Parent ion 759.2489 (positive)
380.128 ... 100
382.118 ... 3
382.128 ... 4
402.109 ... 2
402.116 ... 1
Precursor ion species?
[2M+H]+
Determine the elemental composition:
C17H21N3O5S
Molecular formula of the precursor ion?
C34H43N6O10S2+
Instrument:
Bruker timsTOF Pro 2
Collision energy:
20 eV
Collision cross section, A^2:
272.6
